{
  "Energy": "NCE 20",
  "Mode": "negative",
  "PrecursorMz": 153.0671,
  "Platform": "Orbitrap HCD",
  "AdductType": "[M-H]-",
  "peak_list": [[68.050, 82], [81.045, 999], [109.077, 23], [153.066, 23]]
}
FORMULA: C7H10N2O2
FRAGMENTS: 81.045 C4H5N2-
SMILES: CCn1nc(C)cc1C(=O)O
